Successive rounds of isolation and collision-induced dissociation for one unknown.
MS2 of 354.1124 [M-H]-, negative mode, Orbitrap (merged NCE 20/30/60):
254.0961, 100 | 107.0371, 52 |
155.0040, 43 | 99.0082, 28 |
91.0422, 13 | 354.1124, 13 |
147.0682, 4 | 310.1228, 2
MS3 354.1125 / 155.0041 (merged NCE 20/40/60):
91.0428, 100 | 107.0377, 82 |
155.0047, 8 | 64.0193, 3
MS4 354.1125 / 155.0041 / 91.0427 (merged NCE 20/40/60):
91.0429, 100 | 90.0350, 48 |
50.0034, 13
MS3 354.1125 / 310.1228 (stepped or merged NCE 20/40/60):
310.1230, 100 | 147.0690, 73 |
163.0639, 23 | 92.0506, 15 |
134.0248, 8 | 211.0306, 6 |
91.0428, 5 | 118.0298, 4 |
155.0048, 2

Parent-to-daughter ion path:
C15H20N3O5S-, minus C9H15N2O3 gives C6H5NO2S-, minus O2S gives C6H5N-
C15H20N3O5S-, minus CO2 gives C14H20N3O3S-
Q: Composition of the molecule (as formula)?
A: C15H21N3O5S
Q: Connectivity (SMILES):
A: CN1CCN(S(=O)(=O)c2ccc(NC(=O)CCC(=O)O)cc2)CC1
